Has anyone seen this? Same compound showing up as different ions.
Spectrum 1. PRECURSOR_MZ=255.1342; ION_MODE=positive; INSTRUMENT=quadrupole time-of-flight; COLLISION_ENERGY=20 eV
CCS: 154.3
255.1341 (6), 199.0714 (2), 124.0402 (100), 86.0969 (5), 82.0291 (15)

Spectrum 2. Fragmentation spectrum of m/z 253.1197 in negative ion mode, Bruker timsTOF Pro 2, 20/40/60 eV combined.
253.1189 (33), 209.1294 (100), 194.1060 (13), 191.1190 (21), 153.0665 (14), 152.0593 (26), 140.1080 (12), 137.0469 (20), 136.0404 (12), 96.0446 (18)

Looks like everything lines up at 254.1269 from 255.1342 as [M+H]+, 254.1270 from 253.1197 as [M-H]- neutral.
- Empirical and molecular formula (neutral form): C12H18N2O4
- Assign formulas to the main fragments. from the [M+H]+ precursor, 124.0402 C6H6NO2+; 86.0969 C5H12N+; 82.0291 C4H4NO+
- SMILES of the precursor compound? CCC(C)N(CC(=O)O)C(=O)c1c(C)noc1C
